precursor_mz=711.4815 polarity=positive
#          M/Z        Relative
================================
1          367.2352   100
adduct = [2M+Na]+
neutral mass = 344.2464
formula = C21H32N2O2
precursor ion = C42H64N4NaO4+
instrument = Bruker timsTOF Pro 2
collision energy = 60 eV
ccs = 281.3
